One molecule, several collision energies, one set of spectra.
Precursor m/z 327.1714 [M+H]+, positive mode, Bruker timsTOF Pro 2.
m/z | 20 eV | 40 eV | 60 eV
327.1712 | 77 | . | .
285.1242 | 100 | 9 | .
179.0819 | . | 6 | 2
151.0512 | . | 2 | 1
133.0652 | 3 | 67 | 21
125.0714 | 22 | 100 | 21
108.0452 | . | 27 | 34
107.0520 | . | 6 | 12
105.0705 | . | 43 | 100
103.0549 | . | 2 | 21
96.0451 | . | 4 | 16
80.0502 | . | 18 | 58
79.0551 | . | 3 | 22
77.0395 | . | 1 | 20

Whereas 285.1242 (C16H17N2O3+) is the most intense fragment under gentle conditions, 105.0705 (C8H9+) prevails under harsh ones.
{"fragments": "285.1242 C16H17N2O3+; 133.0652 C9H9O+; 125.0714 C6H9N2O+; 108.0452 C6H6NO+; 105.0705 C8H9+; 103.0549 C8H7+; 96.0451 C5H6NO+; 80.0502 C5H6N+", "formula": "C19H22N2O3", "smiles": "c12ccccc1CC(C(=O)NCc1ccnc(OCCC)c1)CO2"}
